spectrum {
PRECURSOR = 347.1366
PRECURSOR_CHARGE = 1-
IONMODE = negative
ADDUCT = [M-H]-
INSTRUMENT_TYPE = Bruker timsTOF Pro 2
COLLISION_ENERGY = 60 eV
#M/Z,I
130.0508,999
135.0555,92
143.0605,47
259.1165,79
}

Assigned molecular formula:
C16H20N4O5
Which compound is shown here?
4-(3-{2-hydroxy-5,7-dimethylpyrazolo[1,5-a]pyrimidin-6-yl}propanoyl)morpholine-2-carboxylic acid
Structure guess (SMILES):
c1(O)cc2nc(C)c(CCC(=O)N3CCOC(C(=O)O)C3)c(C)n2n1
